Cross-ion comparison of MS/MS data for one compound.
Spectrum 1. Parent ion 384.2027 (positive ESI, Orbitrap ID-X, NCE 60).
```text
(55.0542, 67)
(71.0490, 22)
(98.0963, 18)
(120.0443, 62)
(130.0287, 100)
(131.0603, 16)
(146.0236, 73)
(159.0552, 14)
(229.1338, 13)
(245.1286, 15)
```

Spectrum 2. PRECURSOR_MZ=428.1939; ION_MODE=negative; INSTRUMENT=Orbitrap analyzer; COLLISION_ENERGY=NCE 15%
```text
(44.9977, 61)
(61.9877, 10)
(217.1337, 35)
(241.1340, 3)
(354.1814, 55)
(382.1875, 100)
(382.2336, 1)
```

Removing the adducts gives 383.1954 from 384.2027 as [M+H]+, 383.1957 from 428.1939 as [M+HCOO]-.
Formula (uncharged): C20H25N5O3
MS2 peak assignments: from the [M+H]+ precursor, 146.0236 C8H4NO2+; 130.0287 C8H4NO+; 120.0443 C7H6NO+; 71.0490 C4H7O+; 55.0542 C4H7+
Output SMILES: O=C(Nc1ccc(C(=O)N2CCCCCC2)cc1)c1cn(C2CCOC2)nn1
